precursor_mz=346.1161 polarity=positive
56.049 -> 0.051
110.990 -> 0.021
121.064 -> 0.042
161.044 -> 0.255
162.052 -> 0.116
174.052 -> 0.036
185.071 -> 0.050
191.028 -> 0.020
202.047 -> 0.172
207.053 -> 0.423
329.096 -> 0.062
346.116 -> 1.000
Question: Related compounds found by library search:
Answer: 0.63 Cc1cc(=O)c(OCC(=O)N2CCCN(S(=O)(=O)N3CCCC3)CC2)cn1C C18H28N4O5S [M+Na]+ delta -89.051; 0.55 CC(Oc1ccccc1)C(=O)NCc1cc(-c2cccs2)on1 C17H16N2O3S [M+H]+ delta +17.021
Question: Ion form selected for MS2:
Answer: [M+Na]+
Question: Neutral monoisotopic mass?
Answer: 323.1270
Question: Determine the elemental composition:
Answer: C18H17N3O3
Question: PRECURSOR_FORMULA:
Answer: C18H17N3NaO3+
Question: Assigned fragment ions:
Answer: 207.053 C11H8N2NaO+, 202.047 C9H9NNaO3+, 185.071 C11H9N2O+, 174.052 C8H9NNaO2+, 162.052 C7H9NNaO2+, 161.044 C7H8NNaO2+
Question: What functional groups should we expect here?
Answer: amide, benzene ring, pyridine
Question: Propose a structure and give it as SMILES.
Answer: Cc1cc(=O)c(OCC(=O)Nc2cccc3cccnc23)cn1C
Question: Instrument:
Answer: Orbitrap ID-X, MSn scans merged into one pseudo-MS2
Question: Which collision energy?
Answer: NCE 20/30/40/60 merged
